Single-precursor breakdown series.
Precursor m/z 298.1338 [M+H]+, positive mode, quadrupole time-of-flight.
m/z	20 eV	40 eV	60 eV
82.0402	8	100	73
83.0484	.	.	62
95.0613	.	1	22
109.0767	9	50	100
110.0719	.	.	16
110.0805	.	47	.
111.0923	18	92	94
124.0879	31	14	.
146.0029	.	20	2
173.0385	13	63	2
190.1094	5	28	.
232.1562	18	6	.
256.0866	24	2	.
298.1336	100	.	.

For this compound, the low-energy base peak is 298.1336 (C12H20N5O2S+) and the high-energy base peak is 109.0767 (C6H9N2+).
Q: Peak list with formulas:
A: 256.0866 C9H14N5O2S+, 173.0385 C6H9N2O2S+, 146.0029 C3H4N3O2S+, 124.0879 C6H10N3+, 111.0923 C6H11N2+, 110.0719 C5H8N3+, 109.0767 C6H9N2+, 95.0613 C5H7N2+
Q: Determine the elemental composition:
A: C12H19N5O2S
Q: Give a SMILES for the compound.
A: Cc1nn(C)c(C)c1S(=O)(=O)Nc1ccn(C(C)C)n1
